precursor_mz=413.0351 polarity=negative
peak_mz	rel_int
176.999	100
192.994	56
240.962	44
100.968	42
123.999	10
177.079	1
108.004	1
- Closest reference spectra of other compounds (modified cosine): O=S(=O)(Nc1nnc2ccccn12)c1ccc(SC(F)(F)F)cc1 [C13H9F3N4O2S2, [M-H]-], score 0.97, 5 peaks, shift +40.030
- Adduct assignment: [M-H]-
- State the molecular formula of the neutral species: C16H13F3N4O2S2
- Assign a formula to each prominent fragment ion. 240.962 C7H4F3O2S2-; 176.999 C7H4F3S-; 100.968 CF3S-
- Any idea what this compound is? N-(1-benzyl-1H-1,2,3-triazol-4-yl)-4-[(trifluoromethyl)sulfanyl]benzene-1-sulfonamide
- Output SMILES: O=S(=O)(Nc1cn(Cc2ccccc2)nn1)c1ccc(SC(F)(F)F)cc1
- MS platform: Bruker timsTOF Pro 2
- Energy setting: 40 eV
- CCS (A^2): 190.3
